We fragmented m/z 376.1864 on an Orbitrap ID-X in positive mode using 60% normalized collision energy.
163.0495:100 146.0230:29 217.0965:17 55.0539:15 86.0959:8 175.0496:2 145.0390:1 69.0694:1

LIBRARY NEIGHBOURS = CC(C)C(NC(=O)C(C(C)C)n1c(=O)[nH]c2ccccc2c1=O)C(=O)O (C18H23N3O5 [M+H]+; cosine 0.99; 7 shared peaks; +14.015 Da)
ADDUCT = [M+H]+
CANDIDATE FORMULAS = C19H25N3O5 (-0.8 ppm), C12H25N9O3S (-2.6 ppm), C20H29N3S2 (-3.1 ppm), C15H32F2NO3PS (-4.6 ppm); 33 CHNOPSFCl formulas within 5 ppm
FORMULA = C19H25N3O5
FRAGMENTS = 217.0965 C12H13N2O2+; 163.0495 C8H7N2O2+; 146.0230 C8H4NO2+; 86.0959 C5H12N+; 55.0539 C4H7+
CLASS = Carboxylic acids and derivatives
GROUPS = carboxylic acid; amide; benzene ring; pyrimidine
SMILES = CCC(C)C(NC(=O)C(C(C)C)n1c(=O)[nH]c2ccccc2c1=O)C(=O)O
NAME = EiM07-17671
